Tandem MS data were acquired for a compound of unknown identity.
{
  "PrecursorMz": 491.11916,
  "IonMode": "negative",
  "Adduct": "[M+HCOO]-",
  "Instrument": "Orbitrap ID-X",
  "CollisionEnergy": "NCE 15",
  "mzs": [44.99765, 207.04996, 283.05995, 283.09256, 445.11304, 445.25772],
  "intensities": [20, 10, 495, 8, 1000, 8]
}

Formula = C22H22O10
Smiles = COc1c(OC2OC(CO)C(O)C(O)C2O)cc2oc(-c3ccccc3)cc(=O)c2c1O
Name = Oroxylin 7-O-glucoside
